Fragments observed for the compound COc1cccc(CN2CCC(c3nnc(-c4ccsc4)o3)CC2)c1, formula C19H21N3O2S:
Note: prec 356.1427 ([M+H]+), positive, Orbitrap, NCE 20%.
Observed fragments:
mass/charge: 121.0643 234.0690 356.1424
Int.: 207 28 999
annotation: [C8H9O+] [C11H12N3OS+] [C19H22N3O2S+]
